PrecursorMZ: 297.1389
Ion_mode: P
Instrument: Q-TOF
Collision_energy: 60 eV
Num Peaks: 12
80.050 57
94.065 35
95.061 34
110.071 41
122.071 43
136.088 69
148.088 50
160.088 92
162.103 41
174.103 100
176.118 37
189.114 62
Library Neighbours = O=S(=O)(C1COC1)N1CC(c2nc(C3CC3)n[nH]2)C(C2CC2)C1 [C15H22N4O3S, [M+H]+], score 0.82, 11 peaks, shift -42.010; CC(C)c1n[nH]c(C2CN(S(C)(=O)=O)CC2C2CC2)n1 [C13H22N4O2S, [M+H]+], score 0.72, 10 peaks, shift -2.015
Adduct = [M+H]+
Neutral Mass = 296.1307
Candidate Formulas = C11H14F2N8 (+2.3 ppm), C13H20N4O2S (+3.1 ppm), C8H21ClN8S (+6.0 ppm), C10H24N4O2S2 (-8.3 ppm), C10H16N8O3 (-9.8 ppm); 28 CHNOPSFCl formulas within 10 ppm
Formula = C13H20N4O2S
Precursor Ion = C13H21N4O2S+
Fragments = 189.114 C10H13N4+, 174.103 C10H12N3+, 160.088 C9H10N3+, 136.088 C7H10N3+, 80.050 C5H6N+
Smiles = CS(=O)(=O)N1CC(c2nc(C3CC3)n[nH]2)C(C2CC2)C1
